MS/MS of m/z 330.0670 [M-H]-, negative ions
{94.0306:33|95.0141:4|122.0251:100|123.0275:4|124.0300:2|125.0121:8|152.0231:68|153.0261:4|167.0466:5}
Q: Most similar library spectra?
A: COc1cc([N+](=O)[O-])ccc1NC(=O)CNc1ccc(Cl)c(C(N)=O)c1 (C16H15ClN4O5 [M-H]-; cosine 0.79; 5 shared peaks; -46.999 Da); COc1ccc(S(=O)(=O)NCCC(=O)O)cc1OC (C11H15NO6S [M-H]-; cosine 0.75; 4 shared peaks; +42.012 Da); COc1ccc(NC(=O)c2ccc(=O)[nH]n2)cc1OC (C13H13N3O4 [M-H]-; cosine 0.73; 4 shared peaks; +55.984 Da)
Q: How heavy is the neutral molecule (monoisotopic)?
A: 331.0739
Q: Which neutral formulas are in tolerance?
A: C14H13N5O3S (+1.1 ppm), C12H18ClF3NO2P (+8.2 ppm), C12H23Cl2NO3S (-9.9 ppm); 77 CHNOPSFCl formulas within 10 ppm
Q: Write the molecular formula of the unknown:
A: C14H13N5O3S
Q: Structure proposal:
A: c1(-c2n[nH]c(CNc3ccc([N+](=O)[O-])c(OC)c3)n2)cccs1
Q: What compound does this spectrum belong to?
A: 3-methoxy-4-nitro-N-{[3-(thiophen-2-yl)-1H-1,2,4-triazol-5-yl]methyl}aniline
Q: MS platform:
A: Bruker timsTOF Pro 2
Q: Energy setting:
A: 60 eV
Q: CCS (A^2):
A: 181.9
